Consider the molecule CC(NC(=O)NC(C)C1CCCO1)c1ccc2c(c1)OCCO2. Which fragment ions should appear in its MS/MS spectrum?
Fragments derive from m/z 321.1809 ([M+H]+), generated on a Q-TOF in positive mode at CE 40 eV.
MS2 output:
81.0700[0.028], 91.0544[0.101], 98.0966[0.026], 99.0808[0.340], 107.0497[0.023], 116.1075[0.176], 119.0494[0.066], 163.0760[1.000]
CCS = 173.6
